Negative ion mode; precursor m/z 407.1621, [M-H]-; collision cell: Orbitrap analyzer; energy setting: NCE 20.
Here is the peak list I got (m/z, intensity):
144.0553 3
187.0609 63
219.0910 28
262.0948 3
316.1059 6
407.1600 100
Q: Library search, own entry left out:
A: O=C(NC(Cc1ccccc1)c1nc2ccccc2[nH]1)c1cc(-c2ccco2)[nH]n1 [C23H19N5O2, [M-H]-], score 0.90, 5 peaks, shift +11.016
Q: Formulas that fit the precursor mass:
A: C24H20N6O (-1.2 ppm), C14H31Cl2FN4O4 (-3.1 ppm), C17H26F2N2O7 (-3.5 ppm), C13H31ClF2N6S2 (-3.5 ppm); 70 CHNOPSFCl formulas within 5 ppm
Q: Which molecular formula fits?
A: C24H20N6O
Q: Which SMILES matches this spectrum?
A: O=C(NC(Cc1ccccc1)c1nc2ccccc2[nH]1)c1cc(-c2ccccn2)n[nH]1
